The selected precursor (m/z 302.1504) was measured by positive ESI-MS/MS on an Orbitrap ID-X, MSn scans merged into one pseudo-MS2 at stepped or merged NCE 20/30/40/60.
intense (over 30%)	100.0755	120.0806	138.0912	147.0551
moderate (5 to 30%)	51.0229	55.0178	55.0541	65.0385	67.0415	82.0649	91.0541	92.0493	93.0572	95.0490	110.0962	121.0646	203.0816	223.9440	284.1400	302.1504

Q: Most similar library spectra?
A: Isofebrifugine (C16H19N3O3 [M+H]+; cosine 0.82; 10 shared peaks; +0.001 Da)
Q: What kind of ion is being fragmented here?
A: [M+H]+
Q: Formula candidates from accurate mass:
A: C16H19N3O3 (+1.6 ppm), C10H25Cl2N5O (-1.6 ppm), C13H23ClF3NO (+3.6 ppm); 15 CHNOPSFCl formulas within 5 ppm
Q: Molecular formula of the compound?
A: C16H19N3O3
Q: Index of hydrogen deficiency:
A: 9
Q: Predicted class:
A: Organoheterocyclic compounds / Diazanaphthalenes
Q: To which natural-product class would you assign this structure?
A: Alkaloids > Anthranilic acid alkaloids > Quinazoline alkaloids
Q: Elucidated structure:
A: O=C(CC1NCCCC1O)Cn1cnc2ccccc2c1=O
Q: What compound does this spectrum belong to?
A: Febrifugine
Q: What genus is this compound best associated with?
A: Hydrangea
